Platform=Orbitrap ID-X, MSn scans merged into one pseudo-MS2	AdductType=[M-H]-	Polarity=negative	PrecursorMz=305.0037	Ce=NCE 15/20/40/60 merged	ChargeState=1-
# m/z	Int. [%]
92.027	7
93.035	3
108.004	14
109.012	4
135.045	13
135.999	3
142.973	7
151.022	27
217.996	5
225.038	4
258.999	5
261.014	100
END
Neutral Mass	306.0117
Formula	C15H11ClO3S
Neutral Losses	CO2 (carbon dioxide) to 261.014
Smiles	CC(=O)c1ccc(Sc2ccc(Cl)cc2C(=O)O)cc1
